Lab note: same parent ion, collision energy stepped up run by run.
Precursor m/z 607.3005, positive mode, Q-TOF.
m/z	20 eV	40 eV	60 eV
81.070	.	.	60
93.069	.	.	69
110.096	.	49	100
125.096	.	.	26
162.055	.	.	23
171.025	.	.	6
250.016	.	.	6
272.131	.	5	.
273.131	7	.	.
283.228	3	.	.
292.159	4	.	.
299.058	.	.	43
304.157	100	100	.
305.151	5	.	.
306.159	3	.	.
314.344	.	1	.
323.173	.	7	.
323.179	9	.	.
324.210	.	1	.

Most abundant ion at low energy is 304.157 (C17H22NO4+); at high energy it is 110.096 (C7H12N+).
Question: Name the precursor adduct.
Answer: [2M+H]+
Question: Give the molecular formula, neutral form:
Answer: C17H21NO4
Question: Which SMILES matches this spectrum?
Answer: c1ccc(CC(=O)NC2CC(OC)C23CCC3)cc1C(=O)O
